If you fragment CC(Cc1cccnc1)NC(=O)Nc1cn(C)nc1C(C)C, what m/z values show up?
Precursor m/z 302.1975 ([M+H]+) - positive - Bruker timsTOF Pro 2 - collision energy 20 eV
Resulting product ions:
m/z & Rel. Int. \\
98.072 & 2 \\
120.081 & 32 \\
137.108 & 7 \\
140.119 & 75 \\
163.087 & 34 \\
166.098 & 19 \\
183.124 & 4 \\
260.151 & 3 \\
302.198 & 100 \\
Collision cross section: 176.1
